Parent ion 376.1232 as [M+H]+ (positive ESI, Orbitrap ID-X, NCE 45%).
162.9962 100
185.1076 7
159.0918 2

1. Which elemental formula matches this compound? C20H17N5OS
2. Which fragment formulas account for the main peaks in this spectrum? 185.1076 C12H13N2+, 162.9962 C7H3N2OS+
3. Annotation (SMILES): O=C(c1ccc2nsnc2c1)N1CC(n2c(C3CC3)nc3ccccc32)C1
